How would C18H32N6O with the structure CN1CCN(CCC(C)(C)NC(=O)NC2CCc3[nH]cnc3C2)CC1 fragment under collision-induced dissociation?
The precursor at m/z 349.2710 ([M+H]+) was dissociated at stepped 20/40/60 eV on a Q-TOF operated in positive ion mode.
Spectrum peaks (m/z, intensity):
s (above 30% of base peak) | 121.0767 [C7H9N2+] 212.1763 [C11H22N3O+] 249.1716 [C13H21N4O+] 349.2717 [C18H33N6O+]
m (5-30%) | 113.1079 [C6H13N2+] 129.1027 [C6H13N2O+] 138.1029 [C7H12N3+] 164.0826 [C8H10N3O+]
Ion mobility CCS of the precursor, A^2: 185.1
